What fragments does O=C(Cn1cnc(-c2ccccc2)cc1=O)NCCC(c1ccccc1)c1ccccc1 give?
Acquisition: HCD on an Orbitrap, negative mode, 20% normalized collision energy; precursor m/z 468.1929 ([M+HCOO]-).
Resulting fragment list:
S above 30% of base peak: 44.998 / 185.071 [C11H9N2O-] / 422.187 [C27H24N3O2-]
M 5-30%: 203.082
W below 5%: 229.061
